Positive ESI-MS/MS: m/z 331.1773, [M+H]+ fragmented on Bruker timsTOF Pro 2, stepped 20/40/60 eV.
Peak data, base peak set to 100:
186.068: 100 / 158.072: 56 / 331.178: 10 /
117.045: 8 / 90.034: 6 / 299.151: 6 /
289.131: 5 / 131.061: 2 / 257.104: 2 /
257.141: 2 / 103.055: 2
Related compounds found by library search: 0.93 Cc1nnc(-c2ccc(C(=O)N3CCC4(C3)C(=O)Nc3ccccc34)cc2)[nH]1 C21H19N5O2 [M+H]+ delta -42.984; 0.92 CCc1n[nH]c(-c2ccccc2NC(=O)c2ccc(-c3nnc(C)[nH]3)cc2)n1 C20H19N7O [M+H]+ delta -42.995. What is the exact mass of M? 330.1692. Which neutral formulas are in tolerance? C12H25F3N4OS (-0.3 ppm), C15H27N2O4P (-2.5 ppm), C17H22N4O3 (+2.5 ppm), C17H22F4N2 (-5.7 ppm), C10H19FN10O2 (+7.2 ppm); 39 CHNOPSFCl formulas within 10 ppm. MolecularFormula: C17H22N4O3. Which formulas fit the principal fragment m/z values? 299.151 C16H19N4O2+, 289.131 C14H17N4O3+, 186.068 C10H8N3O+, 158.072 C9H8N3+. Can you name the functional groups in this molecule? ester; amide; methoxy; benzene ring. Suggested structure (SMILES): COC(=O)CCN(C(=O)c1cccc(-c2n[nH]c(C)n2)c1)C(C)C.
